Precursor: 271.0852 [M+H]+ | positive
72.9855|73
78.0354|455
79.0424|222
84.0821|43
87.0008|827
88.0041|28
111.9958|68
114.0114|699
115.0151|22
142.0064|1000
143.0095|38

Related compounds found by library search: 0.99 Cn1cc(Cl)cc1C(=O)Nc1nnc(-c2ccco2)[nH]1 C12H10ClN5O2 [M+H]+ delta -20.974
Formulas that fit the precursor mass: C12H15ClN2O3 (+3.0 ppm), C10H17ClF2N2S (+3.8 ppm), C18H10N2O (-5.1 ppm), C7H15FN4O4S (-7.0 ppm); 30 CHNOPSFCl formulas within 10 ppm
Give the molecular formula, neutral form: C12H15ClN2O3
Give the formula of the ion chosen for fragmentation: C12H16ClN2O3+
Top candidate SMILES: Cn1cc(Cl)cc1C(=O)N1CCCC(C(=O)O)C1
Which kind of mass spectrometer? Bruker timsTOF Pro 2
Collision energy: 60 eV
Collision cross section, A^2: 156.7
